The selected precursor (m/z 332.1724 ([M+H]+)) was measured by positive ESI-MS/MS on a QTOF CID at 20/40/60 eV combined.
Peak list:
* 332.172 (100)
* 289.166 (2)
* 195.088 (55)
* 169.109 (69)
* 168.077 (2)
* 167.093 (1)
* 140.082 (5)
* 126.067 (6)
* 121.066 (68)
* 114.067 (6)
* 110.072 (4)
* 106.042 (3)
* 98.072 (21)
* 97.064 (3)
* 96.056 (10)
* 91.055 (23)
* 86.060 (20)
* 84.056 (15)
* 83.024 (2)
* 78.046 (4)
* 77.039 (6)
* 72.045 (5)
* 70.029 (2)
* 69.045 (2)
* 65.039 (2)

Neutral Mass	331.1644
Precursor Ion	C16H22N5O3+
Fragments	195.088 C8H11N4O2+, 169.109 C7H13N4O+, 121.066 C8H9O+, 98.072 C4H8N3+, 91.055 C7H7+
Diagnostic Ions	91.055 = benzyl/tropylium; 77.039 = phenyl
Formula	C16H21N5O3
Rdbe	9
Groups	methoxy, urea, benzene ring, morpholine
Smiles	COc1cccc(CNC(=O)N2CCOC(c3nncn3C)C2)c1
Name	N-[(3-methoxyphenyl)methyl]-2-(4-methyl-4H-1,2,4-triazol-3-yl)morpholine-4-carboxamide
